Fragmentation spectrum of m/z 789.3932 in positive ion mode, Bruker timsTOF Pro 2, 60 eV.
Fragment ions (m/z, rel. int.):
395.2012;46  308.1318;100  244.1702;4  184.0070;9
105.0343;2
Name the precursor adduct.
[2M+H]+
MONOISOTOPIC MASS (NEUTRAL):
394.1926
Any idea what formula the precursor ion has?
C40H61N4O8S2+
Annotate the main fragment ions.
308.1318 C16H22NO3S+, 184.0070 C7H6NO3S+
What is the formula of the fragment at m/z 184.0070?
C7H6NO3S+
Assigned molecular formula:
C20H30N2O4S
Which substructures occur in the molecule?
amide; sulfonamide; benzene ring; morpholine
Proposed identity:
N-(1-cyclobutylpentyl)-4-(morpholine-4-carbonyl)benzene-1-sulfonamide
Give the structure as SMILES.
N(C(CCCC)C1CCC1)S(=O)(=O)c1ccc(C(=O)N2CCOCC2)cc1
